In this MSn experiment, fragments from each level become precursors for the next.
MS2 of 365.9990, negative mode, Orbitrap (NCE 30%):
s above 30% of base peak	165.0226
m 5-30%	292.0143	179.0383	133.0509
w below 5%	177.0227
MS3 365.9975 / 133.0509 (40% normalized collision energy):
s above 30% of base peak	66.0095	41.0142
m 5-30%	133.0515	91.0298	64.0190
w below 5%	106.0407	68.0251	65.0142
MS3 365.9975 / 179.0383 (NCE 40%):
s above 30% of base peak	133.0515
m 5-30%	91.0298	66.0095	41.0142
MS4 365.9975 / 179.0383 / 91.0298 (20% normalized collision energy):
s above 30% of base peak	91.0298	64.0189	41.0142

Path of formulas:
C14H10Cl2N5OS-, minus C8H5Cl2NOS gives C6H5N4-
1. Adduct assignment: [M-H]-
2. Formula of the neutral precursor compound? C14H11Cl2N5OS
3. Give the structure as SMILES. Cc1cc(SCC(=O)Nc2c(Cl)cccc2Cl)n2cnnc2n1
